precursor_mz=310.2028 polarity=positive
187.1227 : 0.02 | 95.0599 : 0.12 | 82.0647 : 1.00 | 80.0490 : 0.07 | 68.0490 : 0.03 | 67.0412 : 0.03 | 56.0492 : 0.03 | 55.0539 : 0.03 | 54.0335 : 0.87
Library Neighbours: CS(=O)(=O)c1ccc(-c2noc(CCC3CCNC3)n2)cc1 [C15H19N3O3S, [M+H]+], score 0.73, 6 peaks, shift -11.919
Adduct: [M+H]+
Candidate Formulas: C18H23N5 (+0.6 ppm), C14H28FNO5 (+1.2 ppm), C10H27N7O2S (+2.7 ppm), C15H24FN5O (-3.1 ppm), C17H27NO4 (+4.9 ppm); 6 CHNOPSFCl formulas within 5 ppm
Formula: C18H23N5
Precursor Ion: C18H24N5+
Groups: tertiary amine; benzene ring; imidazole; pyrazole
Smiles: CC(C)c1nc2ccccc2n1C1CN(CCn2cccn2)C1
Instrument: Orbitrap ID-X
Collision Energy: 60% (normalized)
